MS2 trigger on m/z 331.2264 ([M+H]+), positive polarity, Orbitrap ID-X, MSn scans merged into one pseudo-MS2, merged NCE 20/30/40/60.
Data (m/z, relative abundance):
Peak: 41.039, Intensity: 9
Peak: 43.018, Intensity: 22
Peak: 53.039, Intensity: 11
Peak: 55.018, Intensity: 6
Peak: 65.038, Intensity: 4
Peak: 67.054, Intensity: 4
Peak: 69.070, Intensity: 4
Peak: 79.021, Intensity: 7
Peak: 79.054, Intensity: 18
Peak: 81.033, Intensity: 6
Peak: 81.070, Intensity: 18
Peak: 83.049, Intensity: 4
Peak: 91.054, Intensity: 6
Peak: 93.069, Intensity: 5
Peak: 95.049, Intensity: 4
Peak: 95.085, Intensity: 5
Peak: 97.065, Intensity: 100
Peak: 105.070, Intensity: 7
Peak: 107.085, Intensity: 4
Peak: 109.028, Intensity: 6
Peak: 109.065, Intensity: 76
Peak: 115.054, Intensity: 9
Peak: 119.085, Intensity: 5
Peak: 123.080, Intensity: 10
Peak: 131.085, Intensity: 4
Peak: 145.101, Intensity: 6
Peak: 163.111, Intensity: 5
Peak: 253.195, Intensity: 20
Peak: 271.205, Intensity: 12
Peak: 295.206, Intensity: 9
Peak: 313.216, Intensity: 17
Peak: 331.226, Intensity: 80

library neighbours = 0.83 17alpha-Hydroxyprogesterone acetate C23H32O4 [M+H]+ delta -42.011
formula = C21H30O3
precursor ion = C21H31O3+
np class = Terpenoids; Steroids; Pregnane steroids
groups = ketone, alcohol, steroid-type tetracycle
smiles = CC(=O)C1(O)CCC2C3CCC4=CC(=O)CCC4(C)C3CCC21C
name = hydroxyprogesterone
main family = Hominidae
